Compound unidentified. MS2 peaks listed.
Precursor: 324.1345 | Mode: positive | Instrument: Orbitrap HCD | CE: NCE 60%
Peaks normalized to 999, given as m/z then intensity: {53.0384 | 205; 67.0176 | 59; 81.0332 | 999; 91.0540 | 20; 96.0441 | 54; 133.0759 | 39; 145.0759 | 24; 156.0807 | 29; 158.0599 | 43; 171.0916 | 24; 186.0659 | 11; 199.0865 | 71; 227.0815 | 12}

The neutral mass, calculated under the [M+H]+ assumption, is 324.1345 - 1.0073 = 323.1272 Da.
Note: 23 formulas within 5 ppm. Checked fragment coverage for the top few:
C18H17N3O3 +0.7 ppm, 100%
C13H18ClN7O +3.4 ppm, 100%
C12H18N7O2P +3.9 ppm, 100%
Tie-break: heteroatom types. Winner C18H17N3O3 (+0.7 ppm, RDBE 12); runner-up C13H18ClN7O needs more element kinds.
Annotated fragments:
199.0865 C12H11N2O+, loss of C6H7NO2
96.0441 C5H6NO+, loss of C13H12N2O2
81.0332 C5H5O+, loss of C13H13N3O2
67.0176 C4H3O+, loss of C14H15N3O2
53.0384 C4H5+, loss of C14H13N3O3
Substructures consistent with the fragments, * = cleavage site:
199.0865 *CC(C*)c1nc(-c2ccc(C)cc2)no1
81.0332 *Cc1ccco1
67.0176 *c1ccco1
Final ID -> Cc1ccc(-c2noc(C3CC(=O)N(Cc4ccco4)C3)n2)cc1 | C18H17N3O3
